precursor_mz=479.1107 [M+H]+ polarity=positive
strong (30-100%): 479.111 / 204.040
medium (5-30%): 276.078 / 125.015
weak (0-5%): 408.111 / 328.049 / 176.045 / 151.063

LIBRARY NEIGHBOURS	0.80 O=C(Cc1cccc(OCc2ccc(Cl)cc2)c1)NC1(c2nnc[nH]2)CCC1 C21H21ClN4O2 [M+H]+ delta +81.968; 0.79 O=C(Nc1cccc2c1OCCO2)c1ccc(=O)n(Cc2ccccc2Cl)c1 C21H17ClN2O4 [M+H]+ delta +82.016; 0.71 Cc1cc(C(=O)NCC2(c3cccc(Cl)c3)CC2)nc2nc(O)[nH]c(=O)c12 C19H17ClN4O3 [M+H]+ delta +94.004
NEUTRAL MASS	478.1044
CANDIDATE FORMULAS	C13H26N4O11S2 (-1.1 ppm), C21H10F4N10 (+1.7 ppm), C24H19ClN4O5 (-2.0 ppm), C20H20FN4O7P (-4.1 ppm), C21H20ClFN4O6 (-4.4 ppm); 228 CHNOPSFCl formulas within 5 ppm
FORMULA	C24H19ClN4O5
PRECURSOR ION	C24H20ClN4O5+
SMILES	c12cc(NC(=O)Cn3c(=O)n(Cc4ccc(Cl)cc4)c(=O)c4ncccc43)ccc1OCCO2
INSTRUMENT	Orbitrap ID-X
COLLISION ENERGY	NCE 20%
